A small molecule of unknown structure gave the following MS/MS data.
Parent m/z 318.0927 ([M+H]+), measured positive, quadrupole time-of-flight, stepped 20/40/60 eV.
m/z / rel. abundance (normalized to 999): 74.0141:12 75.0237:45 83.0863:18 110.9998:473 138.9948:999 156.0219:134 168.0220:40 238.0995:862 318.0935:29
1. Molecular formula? C14H20ClNO3S
2. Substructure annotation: amide; benzene ring; aryl chloride
3. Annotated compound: 3-chloro-N-(2-ethyl-2-methanesulfonylbutyl)benzamide
4. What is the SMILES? c1cc(Cl)cc(C(=O)NCC(CC)(CC)S(C)(=O)=O)c1
